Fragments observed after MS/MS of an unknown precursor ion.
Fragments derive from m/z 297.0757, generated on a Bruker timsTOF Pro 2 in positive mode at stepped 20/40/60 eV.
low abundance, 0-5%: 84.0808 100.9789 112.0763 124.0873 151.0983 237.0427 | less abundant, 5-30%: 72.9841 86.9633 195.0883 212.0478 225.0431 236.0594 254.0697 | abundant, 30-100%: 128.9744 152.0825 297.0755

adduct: [M+H]+
precursor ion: C12H14ClN4O3+
formula: C12H13ClN4O3
smiles: C1CCC(c2nnc(N)o2)CN1C(=O)c1ccoc1Cl
name: 5-[1-(2-chlorofuran-3-carbonyl)piperidin-3-yl]-1,3,4-oxadiazol-2-amine
